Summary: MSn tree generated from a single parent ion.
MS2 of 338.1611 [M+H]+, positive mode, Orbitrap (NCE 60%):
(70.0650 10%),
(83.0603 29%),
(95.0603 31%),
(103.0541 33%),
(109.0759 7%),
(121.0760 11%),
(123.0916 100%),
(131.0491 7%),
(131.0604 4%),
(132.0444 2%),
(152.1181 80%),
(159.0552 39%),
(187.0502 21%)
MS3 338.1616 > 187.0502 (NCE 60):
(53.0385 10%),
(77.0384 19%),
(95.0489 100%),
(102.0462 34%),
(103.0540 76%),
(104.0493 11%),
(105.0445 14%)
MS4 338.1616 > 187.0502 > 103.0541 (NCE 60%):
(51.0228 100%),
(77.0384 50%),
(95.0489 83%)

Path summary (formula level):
C18H20N5O2+ -(C8H13N3)-> C10H7N2O2+
Q: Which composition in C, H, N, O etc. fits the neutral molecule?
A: C18H19N5O2
Q: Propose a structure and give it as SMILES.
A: Cn1ccnc1C1CCN(C(=O)Cc2n[nH]c(=O)c3ccccc23)C1
